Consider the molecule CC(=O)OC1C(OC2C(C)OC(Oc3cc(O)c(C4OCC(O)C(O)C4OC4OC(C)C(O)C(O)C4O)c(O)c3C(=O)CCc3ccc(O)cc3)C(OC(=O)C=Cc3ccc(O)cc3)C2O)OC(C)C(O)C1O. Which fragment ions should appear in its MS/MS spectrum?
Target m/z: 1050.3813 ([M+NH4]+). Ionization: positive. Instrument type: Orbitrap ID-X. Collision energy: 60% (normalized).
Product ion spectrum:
BEGIN PEAKS
65.0384(0.13) <C5H5+>
83.0490(0.16) <C5H7O+>
91.0540(0.47) <C7H7+>
107.0488(0.28) <C7H7O+>
119.0490(0.57) <C8H7O+>
147.0439(1.00) <C9H7O2+>
END PEAKS
